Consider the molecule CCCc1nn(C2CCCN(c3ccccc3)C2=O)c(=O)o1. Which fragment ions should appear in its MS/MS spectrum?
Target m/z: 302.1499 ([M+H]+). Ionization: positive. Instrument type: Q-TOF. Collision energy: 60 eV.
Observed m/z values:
peakList = [(146.0967,100.0),(77.0391,70.6),(104.0502,57.3),(144.0813,53.4),(161.1081,45.8),(118.0653,39.5),(187.0871,32.6),(106.0655,26.4)]
